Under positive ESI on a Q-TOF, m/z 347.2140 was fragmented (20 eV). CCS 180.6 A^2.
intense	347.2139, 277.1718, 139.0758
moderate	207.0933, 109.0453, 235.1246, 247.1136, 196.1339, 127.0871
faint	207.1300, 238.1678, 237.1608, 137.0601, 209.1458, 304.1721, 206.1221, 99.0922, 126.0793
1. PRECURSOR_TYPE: [M+H]+
2. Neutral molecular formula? C20H27FN2O2
3. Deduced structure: C(=C)(C)C1OCCC1C(=O)N1CCCN(Cc2ccc(F)cc2)CC1
